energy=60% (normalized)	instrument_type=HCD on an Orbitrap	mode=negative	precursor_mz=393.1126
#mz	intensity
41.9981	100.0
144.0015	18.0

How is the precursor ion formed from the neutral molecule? [M-H]-. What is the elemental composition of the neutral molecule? C18H20ClFN4O3. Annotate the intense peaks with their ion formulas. 144.0015 C6H4ClFN-, 41.9981 CNO-. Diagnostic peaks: 41.9981 = cyanate. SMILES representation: O=C(NC1CC(=O)N(C2CC2)C1)NC1CCN(c2ccc(F)c(Cl)c2)C1=O.
